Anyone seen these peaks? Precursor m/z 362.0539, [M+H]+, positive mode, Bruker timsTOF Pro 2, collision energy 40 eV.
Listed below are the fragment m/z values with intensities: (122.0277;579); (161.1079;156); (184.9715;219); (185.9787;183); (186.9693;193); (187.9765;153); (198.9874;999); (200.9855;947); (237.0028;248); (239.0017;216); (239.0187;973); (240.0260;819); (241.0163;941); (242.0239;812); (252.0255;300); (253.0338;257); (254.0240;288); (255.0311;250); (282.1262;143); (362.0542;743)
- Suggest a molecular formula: C13H20BrN3O2S
- Give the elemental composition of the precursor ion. C13H21BrN3O2S+
- Major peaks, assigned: 253.0338 C11H14BrN2+; 240.0260 C10H13BrN2+; 239.0187 C10H12BrN2+; 198.9874 C7H8BrN2+; 122.0277 C3H8NO2S+
- Deduced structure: CN(CC1CCCN(c2cncc(Br)c2)C1)S(C)(=O)=O
- Name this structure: N-{[1-(5-bromopyridin-3-yl)piperidin-3-yl]methyl}-N-methylmethanesulfonamide
